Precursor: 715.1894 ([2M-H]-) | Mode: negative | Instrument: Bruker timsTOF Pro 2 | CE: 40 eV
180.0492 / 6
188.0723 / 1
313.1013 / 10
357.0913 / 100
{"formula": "C18H18N2O4S", "fragments": "357.0913 C18H17N2O4S-, 313.1013 C17H17N2O2S-, 180.0492 C9H10NOS-", "smiles": "CN1C(=O)CC(C(=O)NCc2cccc(C(=O)O)c2)C1c1cccs1", "name": "3-({[1-methyl-5-oxo-2-(thiophen-2-yl)pyrrolidin-3-yl]formamido}methyl)benzoic acid"}
